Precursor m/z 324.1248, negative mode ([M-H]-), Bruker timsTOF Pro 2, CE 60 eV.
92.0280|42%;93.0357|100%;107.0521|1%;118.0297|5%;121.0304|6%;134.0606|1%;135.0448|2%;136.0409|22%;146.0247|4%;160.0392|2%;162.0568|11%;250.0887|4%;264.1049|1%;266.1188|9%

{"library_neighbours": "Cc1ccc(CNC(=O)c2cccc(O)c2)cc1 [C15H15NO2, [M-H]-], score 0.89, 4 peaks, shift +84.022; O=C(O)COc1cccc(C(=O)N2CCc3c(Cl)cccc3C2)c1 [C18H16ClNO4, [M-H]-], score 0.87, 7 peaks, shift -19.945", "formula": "C19H19NO4", "fragments": "266.1188 C17H16NO2-, 162.0568 C9H8NO2-, 136.0409 C7H6NO2-, 93.0357 C6H5O-, 92.0280 C6H4O-", "rdbe": "11", "smiles": "CC1Cc2ccccc2CN1C(=O)c1cccc(OCC(=O)O)c1"}
